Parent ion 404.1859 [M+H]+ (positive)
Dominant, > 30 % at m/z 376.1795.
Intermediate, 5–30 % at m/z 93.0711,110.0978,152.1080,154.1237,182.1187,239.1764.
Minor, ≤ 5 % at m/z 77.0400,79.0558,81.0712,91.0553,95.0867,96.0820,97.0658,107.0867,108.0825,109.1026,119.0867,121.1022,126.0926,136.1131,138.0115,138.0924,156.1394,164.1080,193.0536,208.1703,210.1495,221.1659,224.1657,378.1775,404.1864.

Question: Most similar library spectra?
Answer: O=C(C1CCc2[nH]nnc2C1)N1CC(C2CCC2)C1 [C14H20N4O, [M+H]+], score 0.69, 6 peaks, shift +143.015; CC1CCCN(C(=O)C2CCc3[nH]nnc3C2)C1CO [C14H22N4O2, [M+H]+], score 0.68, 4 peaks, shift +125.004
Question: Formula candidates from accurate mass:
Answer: C17H27ClFN5O3 (-0.1 ppm), C20H26ClN5O2 (+2.8 ppm), C17H36Cl2NO3P (-5.9 ppm), C20H31F2NOS2 (-7.2 ppm); 98 CHNOPSFCl formulas within 10 ppm
Question: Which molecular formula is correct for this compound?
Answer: C20H26ClN5O2
Question: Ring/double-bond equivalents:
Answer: 10
Question: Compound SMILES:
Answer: c1(Cl)ccc(-c2nnn(C(CC)C(=O)N3CCCC4(CCOCC4)C3)n2)cc1
Question: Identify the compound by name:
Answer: 2-[5-(4-chlorophenyl)-2H-1,2,3,4-tetrazol-2-yl]-1-{9-oxa-2-azaspiro[5.5]undecan-2-yl}butan-1-one
Question: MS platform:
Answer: Bruker timsTOF Pro 2
Question: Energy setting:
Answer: 20/40/60 eV combined
Question: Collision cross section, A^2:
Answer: 203.0
